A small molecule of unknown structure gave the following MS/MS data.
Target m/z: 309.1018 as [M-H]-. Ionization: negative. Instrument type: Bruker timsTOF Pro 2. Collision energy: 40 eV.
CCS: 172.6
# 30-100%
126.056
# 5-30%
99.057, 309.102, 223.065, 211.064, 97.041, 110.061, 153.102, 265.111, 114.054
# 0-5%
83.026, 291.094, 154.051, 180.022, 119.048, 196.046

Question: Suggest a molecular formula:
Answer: C15H19ClN2O3
Question: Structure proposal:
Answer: CC(NC(=O)CN1CCC(C(=O)O)C1)c1ccccc1Cl
Question: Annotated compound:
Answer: 1-({[1-(2-chlorophenyl)ethyl]carbamoyl}methyl)pyrrolidine-3-carboxylic acid
